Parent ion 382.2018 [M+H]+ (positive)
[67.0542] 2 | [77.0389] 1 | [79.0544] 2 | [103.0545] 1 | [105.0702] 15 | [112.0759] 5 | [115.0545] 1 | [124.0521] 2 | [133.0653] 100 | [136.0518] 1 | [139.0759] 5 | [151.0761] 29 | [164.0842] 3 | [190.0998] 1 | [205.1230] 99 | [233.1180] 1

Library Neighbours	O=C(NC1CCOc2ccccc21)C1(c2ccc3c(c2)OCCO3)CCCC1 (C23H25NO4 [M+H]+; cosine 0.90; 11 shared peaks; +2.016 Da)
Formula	C23H27NO4
Fragments	205.1230 C13H17O2+, 151.0761 C9H11O2+, 139.0759 C8H11O2+, 133.0653 C9H9O+, 105.0702 C8H9+
Smiles	COc1ccc(C2(C(=O)NC3CCc4c(O)cccc43)CCCC2)cc1OC
Instrument	Bruker timsTOF Pro 2
Collision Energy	40 eV
Ccs	196.4
